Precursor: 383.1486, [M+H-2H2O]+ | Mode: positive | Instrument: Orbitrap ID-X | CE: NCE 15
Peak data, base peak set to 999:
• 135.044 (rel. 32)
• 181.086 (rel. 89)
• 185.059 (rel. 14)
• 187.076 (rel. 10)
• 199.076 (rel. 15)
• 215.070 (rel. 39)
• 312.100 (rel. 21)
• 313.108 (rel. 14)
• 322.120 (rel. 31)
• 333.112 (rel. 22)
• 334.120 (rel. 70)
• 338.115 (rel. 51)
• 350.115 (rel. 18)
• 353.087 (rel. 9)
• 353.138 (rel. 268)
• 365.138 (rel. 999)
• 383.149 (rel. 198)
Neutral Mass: 418.1628
Precursor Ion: C22H23O6+
Fragments: 365.138 C22H21O5+; 353.138 C21H21O5+; 338.115 C20H18O5+; 334.120 C21H18O4+; 322.120 C20H18O4+; 215.070 C13H11O3+; 181.086 C10H13O3+; 135.044 C8H7O2+
Neutral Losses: H2O (water) to 365.138; CH2O (formaldehyde) to 353.138
Formula: C22H26O8
Rdbe: 10
Class: Lignans, neolignans and related compounds > Aryltetralin lignans
Groups: alcohol; methoxy; benzene ring
Smiles: COc1cc(C2c3cc4c(cc3C(O)C(CO)C2CO)OCO4)cc(OC)c1OC
Name: Picropodophyllol
